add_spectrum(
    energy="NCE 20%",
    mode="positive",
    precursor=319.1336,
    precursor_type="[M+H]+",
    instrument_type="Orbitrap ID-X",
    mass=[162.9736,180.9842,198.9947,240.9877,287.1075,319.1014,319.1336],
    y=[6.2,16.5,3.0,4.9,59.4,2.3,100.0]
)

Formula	C14H18N6OS
Smiles	N1(c2nc(COC)ns2)CC2CN(c3cnccn3)CC2C1
